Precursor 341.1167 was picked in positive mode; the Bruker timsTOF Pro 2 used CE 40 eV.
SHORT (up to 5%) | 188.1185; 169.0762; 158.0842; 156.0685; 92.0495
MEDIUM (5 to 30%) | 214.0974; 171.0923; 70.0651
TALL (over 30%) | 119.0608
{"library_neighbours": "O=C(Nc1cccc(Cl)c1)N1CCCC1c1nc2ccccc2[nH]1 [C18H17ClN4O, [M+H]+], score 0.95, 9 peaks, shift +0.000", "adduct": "[M+H]+", "neutral_mass": "340.1091", "formula": "C18H17ClN4O", "fragments": "214.0974 C12H12N3O+, 171.0923 C11H11N2+, 158.0842 C10H10N2+, 119.0608 C7H7N2+, 70.0651 C4H8N+", "smiles": "O=C(Nc1ccc(Cl)cc1)N1CCCC1c1nc2ccccc2[nH]1"}
